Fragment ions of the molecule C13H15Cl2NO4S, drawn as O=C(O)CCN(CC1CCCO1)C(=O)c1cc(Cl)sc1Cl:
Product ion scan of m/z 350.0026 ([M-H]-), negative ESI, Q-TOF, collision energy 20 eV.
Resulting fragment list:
# above 30% of base peak
277.9807 [C10H10Cl2NO2S-] / 114.9409 [C4ClS-]
# 5-30%
150.9181 [C4HCl2S-] / 350.0017 [C13H14Cl2NO4S-]
